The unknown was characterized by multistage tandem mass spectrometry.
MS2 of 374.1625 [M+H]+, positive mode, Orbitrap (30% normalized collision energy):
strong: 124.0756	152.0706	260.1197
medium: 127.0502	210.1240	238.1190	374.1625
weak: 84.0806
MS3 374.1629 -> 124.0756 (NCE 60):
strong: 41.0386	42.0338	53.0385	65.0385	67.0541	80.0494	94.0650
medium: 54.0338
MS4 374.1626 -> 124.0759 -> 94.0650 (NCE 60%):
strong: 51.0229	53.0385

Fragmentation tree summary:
C18H21FN5O3+ -(C11H11FN4O2)-> C7H10NO+ -(CH2O)-> C6H8N+
formula: C18H20FN5O3
smiles: O=C(CN1CCCC(c2nc(-c3ccc(F)cc3)no2)C1)N1CCNC1=O
name: 1-(2-{3-[3-(4-fluorophenyl)-1,2,4-oxadiazol-5-yl]piperidin-1-yl}acetyl)imidazolidin-2-one
